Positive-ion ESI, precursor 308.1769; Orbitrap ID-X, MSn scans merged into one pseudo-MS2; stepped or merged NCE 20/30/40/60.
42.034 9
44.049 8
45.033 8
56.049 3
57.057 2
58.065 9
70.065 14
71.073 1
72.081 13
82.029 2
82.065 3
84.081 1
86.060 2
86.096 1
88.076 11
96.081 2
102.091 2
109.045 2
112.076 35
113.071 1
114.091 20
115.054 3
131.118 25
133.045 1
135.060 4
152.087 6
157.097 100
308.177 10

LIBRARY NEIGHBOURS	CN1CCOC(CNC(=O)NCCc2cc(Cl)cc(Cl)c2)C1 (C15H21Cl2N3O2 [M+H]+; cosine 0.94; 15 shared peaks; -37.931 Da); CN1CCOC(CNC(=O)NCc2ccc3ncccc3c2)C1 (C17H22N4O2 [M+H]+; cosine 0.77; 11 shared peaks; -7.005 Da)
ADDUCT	[M+H]+
NEUTRAL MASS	307.1696
FORMULA	C16H22FN3O2
SMILES	CN1CCOC(CNC(=O)NC2CC2c2cccc(F)c2)C1
